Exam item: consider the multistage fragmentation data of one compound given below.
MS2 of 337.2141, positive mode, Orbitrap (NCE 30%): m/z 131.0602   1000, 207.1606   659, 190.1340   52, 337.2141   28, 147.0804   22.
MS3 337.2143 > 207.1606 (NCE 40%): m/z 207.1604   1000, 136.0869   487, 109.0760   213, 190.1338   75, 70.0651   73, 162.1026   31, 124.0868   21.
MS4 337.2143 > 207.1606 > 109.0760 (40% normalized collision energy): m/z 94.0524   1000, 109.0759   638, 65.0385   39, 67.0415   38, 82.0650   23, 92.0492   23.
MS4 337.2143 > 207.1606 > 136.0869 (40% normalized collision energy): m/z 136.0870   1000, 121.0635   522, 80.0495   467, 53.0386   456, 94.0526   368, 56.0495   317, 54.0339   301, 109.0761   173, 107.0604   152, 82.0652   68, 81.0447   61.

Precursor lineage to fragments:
C19H25N6+ -(C8H6N2)-> C11H19N4+ -(C5H10N2)-> C6H9N2+
C19H25N6+ -(C8H6N2)-> C11H19N4+ -(C4H9N)-> C7H10N3+
1. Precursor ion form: [M+H]+
2. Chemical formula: C19H24N6
3. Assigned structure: n1cnc(N2CCC(NCc3ccc4nc[nH]c4c3)CC2)cc1CC
